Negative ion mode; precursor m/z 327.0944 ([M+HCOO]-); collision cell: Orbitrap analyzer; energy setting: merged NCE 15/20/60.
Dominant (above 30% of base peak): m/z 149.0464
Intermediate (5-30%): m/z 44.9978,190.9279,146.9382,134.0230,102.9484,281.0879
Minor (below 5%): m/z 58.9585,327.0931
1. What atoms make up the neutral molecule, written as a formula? C11H14N4O5
2. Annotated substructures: alcohol; imidazole; pyrimidine
3. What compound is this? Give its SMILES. C1(O)C(O)C(CO)OC1n1cnc2c(=O)n(C)cnc21
4. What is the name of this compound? 1-Methylinosine
